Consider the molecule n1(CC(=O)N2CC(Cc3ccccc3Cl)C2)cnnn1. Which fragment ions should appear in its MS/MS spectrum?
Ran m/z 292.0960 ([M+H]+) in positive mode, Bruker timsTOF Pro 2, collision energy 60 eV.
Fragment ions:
mass=89.0398;height=382 mass=103.0552;height=443 mass=115.0550;height=1000 mass=125.0141;height=558 mass=128.0622;height=665 mass=129.0716;height=469 mass=141.0673;height=261 mass=144.0805;height=315
Collision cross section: 261.6
